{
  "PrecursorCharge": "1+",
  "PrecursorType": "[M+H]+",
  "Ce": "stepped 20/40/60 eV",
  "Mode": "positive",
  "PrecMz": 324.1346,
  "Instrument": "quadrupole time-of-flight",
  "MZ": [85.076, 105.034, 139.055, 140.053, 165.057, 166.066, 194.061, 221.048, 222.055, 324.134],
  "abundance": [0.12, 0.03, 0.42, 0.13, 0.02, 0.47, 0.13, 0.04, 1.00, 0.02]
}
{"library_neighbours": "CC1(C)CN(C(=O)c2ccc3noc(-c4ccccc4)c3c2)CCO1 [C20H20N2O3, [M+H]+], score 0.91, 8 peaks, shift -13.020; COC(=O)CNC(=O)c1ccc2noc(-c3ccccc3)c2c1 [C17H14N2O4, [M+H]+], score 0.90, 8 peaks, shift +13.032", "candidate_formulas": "C18H17N3O3 (+1.0 ppm), C16H19F2N3S (+1.7 ppm), C7H20ClF2N7O3 (-3.4 ppm), C12H19F2N3O5 (-6.0 ppm), C10H22ClN7OS (-6.8 ppm); 44 CHNOPSFCl formulas within 10 ppm", "formula": "C18H17N3O3", "fragments": "222.055 C14H8NO2+, 221.048 C14H7NO2+, 194.061 C13H8NO+, 166.066 C12H8N+, 85.076 C4H9N2+", "groups": "amide, benzene ring", "smiles": "NC(=O)CCCNC(=O)c1ccc2noc(-c3ccccc3)c2c1"}
